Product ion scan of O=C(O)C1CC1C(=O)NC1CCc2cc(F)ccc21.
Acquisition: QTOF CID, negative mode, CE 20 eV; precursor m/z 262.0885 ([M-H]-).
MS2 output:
strong (>30%): 84.046 [C4H6NO-] 133.046 [C9H6F-] 262.089 [C14H13FNO3-]
medium (5-30%): 218.100 [C13H13FNO-]
Collision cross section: 168.9
